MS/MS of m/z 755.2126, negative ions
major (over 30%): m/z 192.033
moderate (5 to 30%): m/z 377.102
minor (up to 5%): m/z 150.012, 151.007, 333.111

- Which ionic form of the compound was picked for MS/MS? [2M-H]-
- neutral_monoisotopic_mass: 378.1095
- Composition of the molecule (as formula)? C17H19ClN4O4
- Identify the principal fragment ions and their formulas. 192.033 C9H7ClN3-
- Report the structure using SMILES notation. Cc1nc(C(=O)N(CC(=O)O)C2CCOCC2)nn1-c1ccc(Cl)cc1
- Identify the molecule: 2-{1-[1-(4-chlorophenyl)-5-methyl-1H-1,2,4-triazol-3-yl]-N-(oxan-4-yl)formamido}acetic acid
- MS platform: Bruker timsTOF Pro 2
- Which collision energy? 60 eV
- Collision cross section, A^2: 265.2
